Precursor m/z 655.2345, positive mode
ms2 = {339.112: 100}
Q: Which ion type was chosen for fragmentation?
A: [2M+Na]+
Q: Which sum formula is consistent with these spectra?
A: C17H17FN2O3
Q: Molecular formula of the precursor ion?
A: C34H34F2N4NaO6+
Q: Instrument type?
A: Bruker timsTOF Pro 2
Q: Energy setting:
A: 20 eV
Q: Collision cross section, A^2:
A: 242.0
